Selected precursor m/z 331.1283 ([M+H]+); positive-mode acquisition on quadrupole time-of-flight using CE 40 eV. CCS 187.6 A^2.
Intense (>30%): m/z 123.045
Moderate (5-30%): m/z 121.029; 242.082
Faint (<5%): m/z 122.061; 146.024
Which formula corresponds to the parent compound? C17H18N2O5
Structure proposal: Cc1cc(C)c(C(=O)Nc2ccc(C(=O)NCCC(=O)O)cc2)o1
